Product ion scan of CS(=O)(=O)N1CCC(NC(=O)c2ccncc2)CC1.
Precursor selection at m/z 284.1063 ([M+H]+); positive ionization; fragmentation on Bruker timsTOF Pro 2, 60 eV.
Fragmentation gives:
78.034 128
79.042 999
80.049 543
82.065 394
93.057 370
95.061 154
106.065 150
118.066 72
120.082 110
121.077 90
123.056 374
147.055 77
